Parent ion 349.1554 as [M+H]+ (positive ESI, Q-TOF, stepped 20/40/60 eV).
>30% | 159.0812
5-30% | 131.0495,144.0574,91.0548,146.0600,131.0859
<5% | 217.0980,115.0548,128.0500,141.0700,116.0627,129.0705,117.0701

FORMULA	C21H20N2O3
SMILES	C(C)(NC(=O)C1CC(=O)Nc2ccccc21)c1oc2ccccc2c1C
